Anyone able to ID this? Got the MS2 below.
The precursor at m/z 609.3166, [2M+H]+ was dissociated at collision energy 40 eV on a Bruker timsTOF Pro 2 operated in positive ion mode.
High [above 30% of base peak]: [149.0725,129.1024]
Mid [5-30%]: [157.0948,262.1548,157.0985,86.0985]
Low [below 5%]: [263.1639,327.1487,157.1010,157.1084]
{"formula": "C15H20N4O3", "smiles": "CCC(C)C(NC(N)=O)C(=O)Nc1ccc2oc(C)nc2c1", "name": "2-(carbamoylamino)-3-methyl-N-(2-methyl-1,3-benzoxazol-5-yl)pentanamide"}
